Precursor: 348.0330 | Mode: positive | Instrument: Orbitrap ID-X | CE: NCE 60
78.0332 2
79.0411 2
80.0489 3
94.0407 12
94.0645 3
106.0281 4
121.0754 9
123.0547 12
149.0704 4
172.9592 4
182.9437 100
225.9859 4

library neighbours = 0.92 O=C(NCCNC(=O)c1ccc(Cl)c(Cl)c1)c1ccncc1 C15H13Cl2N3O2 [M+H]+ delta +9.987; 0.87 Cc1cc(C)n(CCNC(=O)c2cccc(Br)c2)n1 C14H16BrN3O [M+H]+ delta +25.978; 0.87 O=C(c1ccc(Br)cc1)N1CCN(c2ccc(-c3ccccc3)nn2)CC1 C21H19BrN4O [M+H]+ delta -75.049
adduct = [M+H]+
neutral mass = 347.0269
formula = C15H14BrN3O2
fragments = 225.9859 C9H9BrNO+; 182.9437 C7H4BrO+; 149.0704 C8H9N2O+; 123.0547 C6H7N2O+; 121.0754 C7H9N2+; 106.0281 C6H4NO+; 80.0489 C5H6N+
smiles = O=C(NCCNC(=O)c1ccccc1Br)c1ccncc1
name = N-{2-[(2-bromobenzoyl)amino]ethyl}isonicotinamide
